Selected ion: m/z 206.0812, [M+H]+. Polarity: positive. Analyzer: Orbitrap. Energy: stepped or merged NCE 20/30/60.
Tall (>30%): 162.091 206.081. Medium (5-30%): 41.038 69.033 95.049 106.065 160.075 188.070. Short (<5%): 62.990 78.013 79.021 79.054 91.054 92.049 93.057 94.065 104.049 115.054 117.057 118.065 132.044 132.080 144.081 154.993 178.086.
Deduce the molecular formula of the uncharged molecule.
C11H11NO3
What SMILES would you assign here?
C(=O)(O)c1ccc(N2CCCC2=O)cc1
